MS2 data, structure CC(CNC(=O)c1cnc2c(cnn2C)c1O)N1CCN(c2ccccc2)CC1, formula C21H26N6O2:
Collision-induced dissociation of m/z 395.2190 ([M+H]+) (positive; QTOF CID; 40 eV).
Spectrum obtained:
+++ [above 30% of base peak]: 176.046,233.104
++ [5-30%]: 175.062,203.155,215.093,220.182
+ [below 5%]: 98.097,132.082,163.124,194.056
